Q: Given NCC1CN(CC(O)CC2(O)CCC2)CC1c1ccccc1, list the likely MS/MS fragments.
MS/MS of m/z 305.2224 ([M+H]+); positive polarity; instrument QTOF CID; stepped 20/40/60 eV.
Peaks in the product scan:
305.2230 / 100 [C18H29N2O2+];
287.2122 / 7 [C18H27N2O+];
269.2017 / 7 [C18H25N2+];
219.1503 / 7 [C13H19N2O+];
202.1232 / 4 [C13H16NO+];
174.1283 / 5 [C12H16N+];
146.0970 / 9 [C10H12N+];
131.0859 / 17 [C10H11+];
129.0704 / 18 [C10H9+];
128.0625 / 7 [C10H8+];
117.0701 / 5 [C9H9+];
116.0620 / 3 [C9H8+];
115.0546 / 4 [C9H7+];
91.0544 / 20 [C7H7+];
77.0385 / 3 [C6H5+]
